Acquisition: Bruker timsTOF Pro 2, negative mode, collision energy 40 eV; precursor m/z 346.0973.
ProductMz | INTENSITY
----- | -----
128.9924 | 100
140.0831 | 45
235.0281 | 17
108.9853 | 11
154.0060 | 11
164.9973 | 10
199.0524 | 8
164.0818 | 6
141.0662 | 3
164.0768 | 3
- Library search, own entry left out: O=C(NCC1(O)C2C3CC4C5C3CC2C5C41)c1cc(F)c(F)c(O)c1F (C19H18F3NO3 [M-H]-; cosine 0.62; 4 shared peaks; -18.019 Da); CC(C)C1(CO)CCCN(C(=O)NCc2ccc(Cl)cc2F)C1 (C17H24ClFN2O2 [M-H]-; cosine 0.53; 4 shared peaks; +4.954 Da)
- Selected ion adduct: [M+HCOO]-
- Monoisotopic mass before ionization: 301.0993
- Top-ranked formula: C13H17ClFN3O2
- What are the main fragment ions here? 235.0281 C11H8ClN2O2-; 141.0662 C6H9N2O2-; 140.0831 C6H10N3O-; 128.9924 C6H3ClF-; 108.9853 C6H2Cl-
- Can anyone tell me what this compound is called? (2S)-2-({[(4-chloro-2-fluorophenyl)methyl]carbamoyl}amino)-N,N-dimethylpropanamide
- SMILES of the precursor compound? CC(NC(=O)NCc1ccc(Cl)cc1F)C(=O)N(C)C
